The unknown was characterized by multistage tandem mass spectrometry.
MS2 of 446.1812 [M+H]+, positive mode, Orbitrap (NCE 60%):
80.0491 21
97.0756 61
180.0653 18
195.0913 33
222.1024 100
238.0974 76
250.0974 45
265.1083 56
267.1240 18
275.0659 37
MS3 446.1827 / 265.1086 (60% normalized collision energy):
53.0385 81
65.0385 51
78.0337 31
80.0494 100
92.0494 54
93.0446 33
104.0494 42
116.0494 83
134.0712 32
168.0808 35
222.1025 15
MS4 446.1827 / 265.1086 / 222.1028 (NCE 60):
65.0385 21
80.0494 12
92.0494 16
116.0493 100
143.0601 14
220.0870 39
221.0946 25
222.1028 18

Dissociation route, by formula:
C24H24N5O4+, minus C9H11NO3 gives C15H13N4O+, minus CHNO gives C14H12N3+
Neutral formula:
C24H23N5O4
SMILES:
COc1cc(NC(=O)N2CCc3c(nc4cc(-c5ccccc5)[nH]n4c3=O)C2)cc(OC)c1
